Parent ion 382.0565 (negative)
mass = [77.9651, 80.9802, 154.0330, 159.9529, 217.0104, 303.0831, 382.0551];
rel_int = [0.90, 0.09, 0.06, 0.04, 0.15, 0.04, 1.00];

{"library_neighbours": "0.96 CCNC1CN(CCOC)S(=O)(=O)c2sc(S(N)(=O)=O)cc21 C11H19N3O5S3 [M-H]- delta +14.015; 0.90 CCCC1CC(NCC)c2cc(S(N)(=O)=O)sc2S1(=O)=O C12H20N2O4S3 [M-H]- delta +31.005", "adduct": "[M-H]-", "neutral_mass": "383.0643", "formula": "C12H21N3O5S3", "fragments": "217.0104 C7H9N2O2S2-; 80.9802 C4HS-; 77.9651 NO2S-", "class": "Organoheterocyclic compounds / Thienothiazines", "smiles": "CCNC1CN(CCCOC)S(=O)(=O)c2sc(S(N)(=O)=O)cc21", "name": "Brinzolamide", "instrument": "Orbitrap ID-X, MSn scans merged into one pseudo-MS2", "collision_energy": "NCE 20/40/45/60 merged"}
